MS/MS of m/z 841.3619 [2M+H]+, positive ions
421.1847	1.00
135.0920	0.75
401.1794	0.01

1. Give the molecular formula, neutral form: C21H23F3N4O2
2. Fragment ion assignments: 421.1847 C21H24F3N4O2+, 135.0920 C8H11N2+
3. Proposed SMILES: N(C(=O)C1CC(=O)N(Cc2cccc(C(F)(F)F)c2)C1)C1CCCc2c1cnn2C
4. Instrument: Bruker timsTOF Pro 2
5. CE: 20/40/60 eV combined
6. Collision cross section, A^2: 266.0
